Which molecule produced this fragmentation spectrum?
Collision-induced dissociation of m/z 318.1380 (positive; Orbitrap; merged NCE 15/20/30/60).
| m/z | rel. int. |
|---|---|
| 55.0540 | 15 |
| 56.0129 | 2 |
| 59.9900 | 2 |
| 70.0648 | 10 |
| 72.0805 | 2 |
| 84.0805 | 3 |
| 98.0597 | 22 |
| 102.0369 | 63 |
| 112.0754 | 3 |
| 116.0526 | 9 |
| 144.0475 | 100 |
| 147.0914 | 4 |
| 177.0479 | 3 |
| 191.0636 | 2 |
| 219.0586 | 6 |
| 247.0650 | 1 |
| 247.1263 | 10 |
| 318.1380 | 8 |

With [M+H]+ as the ion type, we get M = 318.1380 - 1.0073 = 317.1307.
We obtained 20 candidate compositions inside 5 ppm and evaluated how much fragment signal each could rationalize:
C15H19N5OS -1.0 ppm, 100%
C7H21ClFN9S -1.9 ppm, 47%
C10H19F4N5S +3.1 ppm, 44%
C14H23NO5S +3.2 ppm, 90%
C12H20FN5O2S -4.6 ppm, 97%
Scoring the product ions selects C15H19N5OS (mass error -1.0 ppm, RDBE 9).
Fragment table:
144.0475 C6H10NOS+, loss of C9H10N4
116.0526 C5H10NS+, loss of C10H10N4O
112.0754 C6H10NO+, loss of C9H10N4S
102.0369 C4H8NS+, loss of C11H12N4O
98.0597 C5H8NO+, loss of C10H12N4S
70.0648 C4H8N+, loss of C11H12N4OS; pyrrolinium (proline/pyrrolidine immonium)
55.0540 C4H7+, loss of C11H13N5OS
Substructure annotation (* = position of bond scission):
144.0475 *SCC(=O)N1CCCC1
112.0754 *CC(=O)N1CCCC1
98.0597 *C(=O)N1CCCC1
70.0648 *N1CCCC1
Correct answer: Cc1ccc(-n2nnnc2SCC(=O)N2CCCC2)cc1C with formula C15H19N5OS
